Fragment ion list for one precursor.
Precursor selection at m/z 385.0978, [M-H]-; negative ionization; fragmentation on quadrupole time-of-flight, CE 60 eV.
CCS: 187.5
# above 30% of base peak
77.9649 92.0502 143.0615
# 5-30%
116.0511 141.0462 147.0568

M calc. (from [M-H]-): 385.0978 + 1.0073 = 386.1051 Da
Taking C18H18N4O4S from the 161 candidates at 10 ppm (+0.5 ppm error, RDBE 12).
Peak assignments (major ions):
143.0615 C9H7N2-, loss of C9H10N2O4S
141.0462 C9H5N2-, loss of C9H12N2O4S
116.0511 C8H6N-, loss of C10H11N3O4S
92.0502 C6H6N-, loss of C12H11N3O4S
77.9649 NO2S-, loss of C18H17N3O2
Interpreted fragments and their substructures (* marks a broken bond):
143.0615 *c1cnn(-c2ccccc2)c1
141.0462 *c1cnn(-c2ccccc2)c1
116.0511 *CC(*)Cc1ccccn1
92.0502 *Cc1ccccn1
Best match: 3-(1-phenyl-1H-pyrazole-4-sulfonamido)-2-[(pyridin-2-yl)methyl]propanoic acid (C18H18N4O4S), SMILES O=C(O)C(CNS(=O)(=O)c1cnn(-c2ccccc2)c1)Cc1ccccn1
